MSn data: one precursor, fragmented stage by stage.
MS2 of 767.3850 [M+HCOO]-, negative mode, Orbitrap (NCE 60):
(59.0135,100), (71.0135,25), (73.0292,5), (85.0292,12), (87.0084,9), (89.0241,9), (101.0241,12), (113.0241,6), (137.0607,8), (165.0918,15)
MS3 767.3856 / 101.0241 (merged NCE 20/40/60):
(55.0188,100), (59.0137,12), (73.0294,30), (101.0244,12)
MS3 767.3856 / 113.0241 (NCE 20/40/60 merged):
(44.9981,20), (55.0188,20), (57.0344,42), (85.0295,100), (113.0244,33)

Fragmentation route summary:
C39H59O15-, minus C35H54O12 gives C4H5O3-
C39H59O15-, minus C34H54O12 gives C5H5O3-
{"formula": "C38H58O13", "class": "Steroidal glycosides", "smiles": "CC(=O)OC(C)(C)CCC(=O)C(C)(O)C1C(O)CC2(C)C3CC=C4C(CC(OC5OC(CO)C(O)C(O)C5O)C(=O)C4(C)C)C3(C)C(=O)CC12C", "name": "Arvenin II", "main_family": "Cucurbitaceae"}
